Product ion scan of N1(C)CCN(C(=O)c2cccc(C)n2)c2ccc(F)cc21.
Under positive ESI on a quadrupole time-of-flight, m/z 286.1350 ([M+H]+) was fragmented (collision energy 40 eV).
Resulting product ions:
strong (>30%): 92.050 [C6H6N+] 166.091 [C9H11FN2+]
medium (5-30%): 151.067 [C8H8FN2+] 165.083 [C9H10FN2+]
weak (<5%): 110.060 120.045 [C7H6NO+] 137.052 [C7H6FN2+] 145.076 [C9H9N2+] 164.075 [C9H9FN2+]
Collision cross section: 165.3
